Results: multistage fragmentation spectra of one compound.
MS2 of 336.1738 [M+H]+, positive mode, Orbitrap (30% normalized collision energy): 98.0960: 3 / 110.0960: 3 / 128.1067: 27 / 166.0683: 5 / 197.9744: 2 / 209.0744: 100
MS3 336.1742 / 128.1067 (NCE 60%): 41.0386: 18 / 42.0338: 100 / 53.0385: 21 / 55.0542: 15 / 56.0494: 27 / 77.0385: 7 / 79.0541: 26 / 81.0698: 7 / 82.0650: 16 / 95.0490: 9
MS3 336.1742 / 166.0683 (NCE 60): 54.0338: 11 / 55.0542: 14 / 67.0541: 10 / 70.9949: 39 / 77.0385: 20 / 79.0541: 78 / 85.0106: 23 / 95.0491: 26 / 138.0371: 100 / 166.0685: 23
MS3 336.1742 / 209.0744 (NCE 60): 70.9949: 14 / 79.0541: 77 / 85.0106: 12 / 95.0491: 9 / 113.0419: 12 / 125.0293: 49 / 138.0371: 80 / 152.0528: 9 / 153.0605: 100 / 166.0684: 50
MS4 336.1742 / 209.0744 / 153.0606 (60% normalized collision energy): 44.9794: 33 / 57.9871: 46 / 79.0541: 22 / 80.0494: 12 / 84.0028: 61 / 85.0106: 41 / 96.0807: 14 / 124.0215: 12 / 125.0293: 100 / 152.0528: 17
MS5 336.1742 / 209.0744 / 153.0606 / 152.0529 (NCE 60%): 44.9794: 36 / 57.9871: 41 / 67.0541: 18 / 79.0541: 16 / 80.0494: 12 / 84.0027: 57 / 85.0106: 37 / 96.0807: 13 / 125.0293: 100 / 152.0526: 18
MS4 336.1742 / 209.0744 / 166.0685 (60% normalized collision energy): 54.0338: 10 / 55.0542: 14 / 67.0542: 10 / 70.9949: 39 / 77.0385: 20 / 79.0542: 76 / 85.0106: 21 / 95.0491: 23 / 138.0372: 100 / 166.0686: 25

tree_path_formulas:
C17H26N3O2S+, minus C10H12N2OS gives C7H14NO+
C17H26N3O2S+, minus C8H14N2O2 gives C9H12NS+
C17H26N3O2S+, minus C7H13NO gives C10H13N2OS+, minus C2H2NO gives C8H11NS+, minus H gives C8H10NS+
C17H26N3O2S+, minus C7H13NO gives C10H13N2OS+, minus CHNO gives C9H12NS+
formula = C17H25N3O2S
smiles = O=C(NCCc1nc2c(s1)CCCC2)N1CCC2(CCO2)CC1
